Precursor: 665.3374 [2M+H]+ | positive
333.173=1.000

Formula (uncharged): C17H21FN4O2. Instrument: Bruker timsTOF Pro 2. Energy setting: 20 eV. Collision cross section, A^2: 241.9.
